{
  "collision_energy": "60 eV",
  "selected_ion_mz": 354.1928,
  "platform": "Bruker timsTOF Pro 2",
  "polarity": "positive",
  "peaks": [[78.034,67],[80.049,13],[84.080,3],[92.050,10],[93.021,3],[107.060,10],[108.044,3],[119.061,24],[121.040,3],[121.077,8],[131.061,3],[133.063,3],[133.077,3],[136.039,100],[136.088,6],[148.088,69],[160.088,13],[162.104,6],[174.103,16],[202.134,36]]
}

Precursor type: [M+H]+. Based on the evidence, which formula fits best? C19H23N5O2. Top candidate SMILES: COc1ccncc1C(=O)NCC1CCCN1c1ncnc2c1CCC2.
